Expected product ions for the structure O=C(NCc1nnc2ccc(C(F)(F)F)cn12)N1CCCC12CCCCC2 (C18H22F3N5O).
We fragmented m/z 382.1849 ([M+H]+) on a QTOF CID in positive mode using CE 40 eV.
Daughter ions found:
M/Z;RA;assignment
81.070;23;C6H9+
140.144;29;C9H18N+
166.123;88;C10H16NO+
188.044;69;C7H5F3N3+
200.044;142;C8H5F3N3+
243.050;1000;C9H6F3N4O+
382.187;24;C18H23F3N5O+
Collision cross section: 187.9
